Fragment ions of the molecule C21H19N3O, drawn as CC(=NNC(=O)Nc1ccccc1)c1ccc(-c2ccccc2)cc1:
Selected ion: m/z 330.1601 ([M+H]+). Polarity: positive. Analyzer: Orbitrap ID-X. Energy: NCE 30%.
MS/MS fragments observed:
strong (>30%): 94.0648 194.0961 237.1020
medium (5-30%): 211.1228 330.1599
weak (<5%): 167.0854 195.1040
